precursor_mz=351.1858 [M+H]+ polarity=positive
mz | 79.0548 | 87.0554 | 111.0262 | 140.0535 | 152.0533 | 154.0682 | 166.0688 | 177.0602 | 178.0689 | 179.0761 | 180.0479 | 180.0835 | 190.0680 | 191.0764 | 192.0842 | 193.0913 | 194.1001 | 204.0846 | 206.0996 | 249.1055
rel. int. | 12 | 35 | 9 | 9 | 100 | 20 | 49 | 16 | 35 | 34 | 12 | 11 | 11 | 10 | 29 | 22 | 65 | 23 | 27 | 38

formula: C17H26N4O2S
smiles: C1CCc2nc(C3CCCN(C(=O)NCCNC(C)=O)C3)sc2C1
name: N-(2-{[3-(4,5,6,7-tetrahydro-1,3-benzothiazol-2-yl)piperidine-1-carbonyl]amino}ethyl)acetamide
instrument: Bruker timsTOF Pro 2
collision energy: 60 eV
ccs: 179.0
